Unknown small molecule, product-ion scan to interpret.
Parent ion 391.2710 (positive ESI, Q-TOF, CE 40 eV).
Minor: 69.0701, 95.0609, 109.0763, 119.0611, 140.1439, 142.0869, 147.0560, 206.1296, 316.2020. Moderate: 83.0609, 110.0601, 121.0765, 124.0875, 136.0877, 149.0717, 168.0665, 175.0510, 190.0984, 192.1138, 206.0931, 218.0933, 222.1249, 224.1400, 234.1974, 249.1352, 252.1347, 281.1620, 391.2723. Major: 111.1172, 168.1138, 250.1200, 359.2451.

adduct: [M+H]+
neutral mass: 390.2631
precursor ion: C21H35N4O3+
fragments: 359.2451 C20H31N4O2+, 250.1200 C12H16N3O3+, 168.1138 C8H14N3O+, 136.0877 C7H10N3+, 111.1172 C8H15+
formula: C21H34N4O3
groups: amide; lactam; methoxy; imidazole
smiles: COCCN1C(=O)CC(C(=O)N(C)C2CCC(C)(C)CC2)C1c1nccn1C
